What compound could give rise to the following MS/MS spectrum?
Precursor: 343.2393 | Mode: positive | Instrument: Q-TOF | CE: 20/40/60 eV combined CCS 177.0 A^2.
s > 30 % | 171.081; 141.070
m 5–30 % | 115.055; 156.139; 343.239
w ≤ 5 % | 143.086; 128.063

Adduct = [M+H]+
Formula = C21H30N2O2
Smiles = COc1ccc2ccccc2c1CNCC1CCN(CC(C)O)CC1
